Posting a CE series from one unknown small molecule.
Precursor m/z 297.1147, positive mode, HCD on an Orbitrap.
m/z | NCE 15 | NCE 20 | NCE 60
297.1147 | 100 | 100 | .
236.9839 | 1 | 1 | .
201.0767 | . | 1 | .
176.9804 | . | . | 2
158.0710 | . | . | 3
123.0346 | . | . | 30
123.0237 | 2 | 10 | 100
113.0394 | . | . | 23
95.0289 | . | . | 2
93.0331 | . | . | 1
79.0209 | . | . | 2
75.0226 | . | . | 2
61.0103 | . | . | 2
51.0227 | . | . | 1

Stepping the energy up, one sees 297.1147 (C16H14FN4O+) lose its lead to 123.0237 (C7H4FO+).
adduct	[M+H]+
fragments	123.0237 C7H4FO+
formula	C16H13FN4O
smiles	Cn1cnc(-c2cccc(NC(=O)c3ccc(F)cc3)c2)n1
